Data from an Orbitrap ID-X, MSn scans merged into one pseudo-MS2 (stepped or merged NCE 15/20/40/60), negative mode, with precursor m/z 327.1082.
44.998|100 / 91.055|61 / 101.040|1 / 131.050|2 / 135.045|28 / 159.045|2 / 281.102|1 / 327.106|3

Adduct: [M+HCOO]-
Neutral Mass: 282.1103
Formula: C14H18O6
Precursor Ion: C15H19O8-
Fragments: 135.045 C8H7O2-; 91.055 C7H7-; 44.998 CHO2-
Rdbe: 6
Groups: ester; alcohol; glycoside; benzene ring
Name: Phenylacetyl 6-deoxy-alpha-L-talopyranoside
Smiles: CC1OC(OC(=O)Cc2ccccc2)C(O)C(O)C1O
Reported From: Streptomyces griseoviridis
